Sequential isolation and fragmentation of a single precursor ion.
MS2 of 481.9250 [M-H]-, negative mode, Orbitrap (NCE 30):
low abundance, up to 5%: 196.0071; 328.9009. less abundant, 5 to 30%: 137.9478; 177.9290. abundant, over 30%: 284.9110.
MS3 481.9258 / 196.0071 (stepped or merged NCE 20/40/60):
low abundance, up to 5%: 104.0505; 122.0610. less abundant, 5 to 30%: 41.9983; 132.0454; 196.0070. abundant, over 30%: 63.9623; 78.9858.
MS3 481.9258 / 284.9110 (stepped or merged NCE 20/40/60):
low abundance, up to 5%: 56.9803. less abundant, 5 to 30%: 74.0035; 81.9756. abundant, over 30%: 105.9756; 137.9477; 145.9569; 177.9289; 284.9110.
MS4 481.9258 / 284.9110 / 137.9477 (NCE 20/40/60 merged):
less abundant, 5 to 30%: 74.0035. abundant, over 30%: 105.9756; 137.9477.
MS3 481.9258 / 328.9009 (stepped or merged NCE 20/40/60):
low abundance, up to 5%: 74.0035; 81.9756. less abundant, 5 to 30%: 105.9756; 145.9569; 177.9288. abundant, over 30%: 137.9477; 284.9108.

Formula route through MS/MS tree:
C18H10Cl2N3O3S3-, minus C10H4Cl2N2S2 gives C8H6NO3S-
C18H10Cl2N3O3S3-, minus C8H7NO3S gives C10H3Cl2N2S2-, minus C5H3Cl2N gives C5NS2-
FORMULA: C18H11Cl2N3O3S3
SMILES: CS(=O)(=O)c1ccc(NC(=O)c2cc(C#N)c(Sc3c(Cl)cncc3Cl)s2)cc1
